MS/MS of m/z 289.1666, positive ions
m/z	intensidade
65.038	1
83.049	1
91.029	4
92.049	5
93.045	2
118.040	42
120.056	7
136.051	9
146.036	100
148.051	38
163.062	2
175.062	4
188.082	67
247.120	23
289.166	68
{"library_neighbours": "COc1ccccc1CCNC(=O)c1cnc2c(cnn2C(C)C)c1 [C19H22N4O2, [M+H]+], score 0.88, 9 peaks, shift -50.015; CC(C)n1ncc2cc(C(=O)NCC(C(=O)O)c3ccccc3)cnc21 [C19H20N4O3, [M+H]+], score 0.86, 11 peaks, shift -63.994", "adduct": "[M+H]+", "candidate_formulas": "C8H20N10S (0.0 ppm), C15H20N4O2 (+2.4 ppm), C15H28OS2 (+4.0 ppm); 15 CHNOPSFCl formulas within 10 ppm", "formula": "C15H20N4O2", "smiles": "CC(C)n1ncc2cc(C(=O)NCC3CCOC3)cnc21", "name": "N-[(oxolan-3-yl)methyl]-1-(propan-2-yl)-1H-pyrazolo[3,4-b]pyridine-5-carboxamide", "instrument": "Bruker timsTOF Pro 2", "collision_energy": "20/40/60 eV combined", "ccs": "173.9"}
